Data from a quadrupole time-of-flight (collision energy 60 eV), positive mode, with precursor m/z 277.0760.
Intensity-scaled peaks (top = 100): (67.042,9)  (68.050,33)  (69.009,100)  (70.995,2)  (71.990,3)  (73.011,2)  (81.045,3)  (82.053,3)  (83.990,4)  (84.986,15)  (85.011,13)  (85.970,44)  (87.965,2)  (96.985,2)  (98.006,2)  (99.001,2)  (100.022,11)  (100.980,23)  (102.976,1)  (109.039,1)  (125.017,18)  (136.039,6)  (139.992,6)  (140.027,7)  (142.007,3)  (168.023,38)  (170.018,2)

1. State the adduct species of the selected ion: [M+H]+
2. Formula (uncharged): C12H12N4O2S
3. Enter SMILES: c1(C2CC2)nnc(NC(=O)c2cc(C3CC3)on2)s1
